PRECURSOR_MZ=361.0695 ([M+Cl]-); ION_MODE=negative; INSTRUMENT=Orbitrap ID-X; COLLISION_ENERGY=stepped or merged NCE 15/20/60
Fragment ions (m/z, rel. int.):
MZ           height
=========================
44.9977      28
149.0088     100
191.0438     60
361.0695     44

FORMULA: C14H13F3N4O2
RDBE: 9
SMILES: O=C(NCc1ccncc1)C(C)n1nc(C(F)(F)F)ccc1=O
